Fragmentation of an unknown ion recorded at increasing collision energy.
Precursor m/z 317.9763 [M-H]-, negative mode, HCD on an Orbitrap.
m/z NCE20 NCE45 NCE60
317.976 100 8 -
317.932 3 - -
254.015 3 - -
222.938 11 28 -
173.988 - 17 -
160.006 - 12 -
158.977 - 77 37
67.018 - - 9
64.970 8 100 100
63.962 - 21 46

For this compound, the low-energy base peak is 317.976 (C12H10Cl2NO3S-) and the high-energy base peak is 64.970 (HO2S-).
FRAGMENTS: 222.938 C7H5Cl2O2S-, 160.006 C5H6NO3S-, 158.977 C7H5Cl2-, 64.970 HO2S-, 63.962 O2S-
FORMULA: C12H11Cl2NO3S
SMILES: Cc1cc(Cl)c(Cl)cc1S(=O)(=O)NCc1ccco1
NAME: [(4,5-dichloro-2-methylphenyl)sulfonyl](2-furylmethyl)amine
